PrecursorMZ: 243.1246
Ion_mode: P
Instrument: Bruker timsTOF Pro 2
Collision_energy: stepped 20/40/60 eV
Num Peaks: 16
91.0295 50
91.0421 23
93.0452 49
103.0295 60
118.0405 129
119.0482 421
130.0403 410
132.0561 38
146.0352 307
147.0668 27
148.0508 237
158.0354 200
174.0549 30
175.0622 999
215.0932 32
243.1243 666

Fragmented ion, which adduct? [M+H]+
What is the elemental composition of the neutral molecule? C13H14N4O
Output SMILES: O=C(c1cnn2ccncc12)N1CCC12CCC2
